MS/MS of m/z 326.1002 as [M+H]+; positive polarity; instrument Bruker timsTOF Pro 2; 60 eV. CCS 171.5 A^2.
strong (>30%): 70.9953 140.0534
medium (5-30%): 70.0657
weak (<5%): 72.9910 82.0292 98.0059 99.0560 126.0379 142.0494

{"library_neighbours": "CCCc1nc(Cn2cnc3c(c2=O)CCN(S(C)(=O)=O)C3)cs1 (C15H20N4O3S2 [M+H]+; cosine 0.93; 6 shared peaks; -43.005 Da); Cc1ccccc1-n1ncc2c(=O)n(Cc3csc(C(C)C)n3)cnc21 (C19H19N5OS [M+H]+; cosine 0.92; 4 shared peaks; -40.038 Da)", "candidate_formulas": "C11H12FN7O4 (-1.7 ppm), C14H19N3O2S2 (+3.2 ppm), C11H21ClN3O4P (-8.9 ppm); 63 CHNOPSFCl formulas within 10 ppm", "formula": "C14H19N3O2S2", "fragments": "140.0534 C7H10NS+, 98.0059 C4H4NS+, 82.0292 C4H4NO+, 70.9953 C3H3S+", "groups": "amide; thioether; thiazole", "smiles": "Cc1cc(NC(=O)C(C)SCc2csc(C(C)C)n2)on1"}
